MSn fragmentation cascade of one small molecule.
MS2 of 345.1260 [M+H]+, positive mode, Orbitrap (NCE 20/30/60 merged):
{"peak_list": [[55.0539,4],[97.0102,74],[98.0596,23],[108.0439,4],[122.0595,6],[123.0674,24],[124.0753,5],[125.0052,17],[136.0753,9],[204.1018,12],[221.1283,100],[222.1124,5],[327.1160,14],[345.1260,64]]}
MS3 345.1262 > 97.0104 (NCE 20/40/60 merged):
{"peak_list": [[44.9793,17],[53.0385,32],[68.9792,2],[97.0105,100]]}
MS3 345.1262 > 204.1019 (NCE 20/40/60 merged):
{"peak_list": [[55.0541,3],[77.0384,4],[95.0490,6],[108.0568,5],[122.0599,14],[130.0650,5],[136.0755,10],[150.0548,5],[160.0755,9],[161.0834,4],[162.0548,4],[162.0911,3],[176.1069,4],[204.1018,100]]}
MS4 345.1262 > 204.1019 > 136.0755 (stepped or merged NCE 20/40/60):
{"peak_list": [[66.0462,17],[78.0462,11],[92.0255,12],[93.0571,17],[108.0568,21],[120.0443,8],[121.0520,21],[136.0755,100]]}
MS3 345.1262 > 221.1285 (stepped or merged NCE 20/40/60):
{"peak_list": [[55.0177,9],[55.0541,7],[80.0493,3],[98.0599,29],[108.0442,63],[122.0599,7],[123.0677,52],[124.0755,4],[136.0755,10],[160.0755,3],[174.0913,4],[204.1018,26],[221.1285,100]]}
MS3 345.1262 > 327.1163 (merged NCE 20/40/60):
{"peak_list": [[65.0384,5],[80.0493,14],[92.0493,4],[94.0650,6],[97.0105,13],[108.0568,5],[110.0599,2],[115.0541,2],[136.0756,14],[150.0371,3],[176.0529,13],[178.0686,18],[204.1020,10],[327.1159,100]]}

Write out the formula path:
C18H21N2O3S+ -(C13H16N2O3)-> C5H5S+
C18H21N2O3S+ -(C6H7NOS)-> C12H14NO2+ -(C4H4O)-> C8H10NO+
C18H21N2O3S+ -(C6H4OS)-> C12H17N2O2+
C18H21N2O3S+ -(H2O)-> C18H19N2O2S+
Formula: C18H20N2O3S
Smiles: COc1ccc(N2CC(CNC(=O)Cc3cccs3)CC2=O)cc1
